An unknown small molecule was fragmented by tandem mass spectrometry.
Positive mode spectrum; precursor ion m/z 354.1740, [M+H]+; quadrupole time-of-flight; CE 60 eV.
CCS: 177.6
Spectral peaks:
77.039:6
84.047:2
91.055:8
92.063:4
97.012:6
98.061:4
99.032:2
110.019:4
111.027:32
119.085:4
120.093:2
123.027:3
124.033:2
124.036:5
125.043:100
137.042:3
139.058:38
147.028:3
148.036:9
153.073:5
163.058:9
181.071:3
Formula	C18H27NO4S
Smiles	Cc1cc(CCCC(=O)N(CCC(=O)O)C2CCOCC2)c(C)s1
Name	3-[4-(2,5-dimethylthiophen-3-yl)-N-(oxan-4-yl)butanamido]propanoic acid
